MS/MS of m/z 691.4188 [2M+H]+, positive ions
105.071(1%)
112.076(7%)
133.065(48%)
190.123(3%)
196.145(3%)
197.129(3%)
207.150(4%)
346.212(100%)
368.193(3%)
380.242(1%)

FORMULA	C19H27N3O3
PRECURSOR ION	C38H55N6O6+
FRAGMENTS	346.212 C19H28N3O3+, 133.065 C9H9O+, 112.076 C6H10NO+
SMILES	CCc1ccc(C(=O)NC(C)CNC(=O)C2CCCC(=O)N2C)cc1
INSTRUMENT	Bruker timsTOF Pro 2
COLLISION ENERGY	20/40/60 eV combined
CCS	277.9
